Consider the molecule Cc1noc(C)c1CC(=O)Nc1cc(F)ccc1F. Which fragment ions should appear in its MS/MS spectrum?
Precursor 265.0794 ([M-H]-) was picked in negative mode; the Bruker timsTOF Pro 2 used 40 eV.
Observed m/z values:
88.020 105 C6H2N-
92.050 64 C6H6N-
94.031 62
108.026 281 C6H3FN-
110.062 78 C6H8NO-
128.032 693 C6H4F2N-
136.020 999 C7H3FNO-
176.050 47
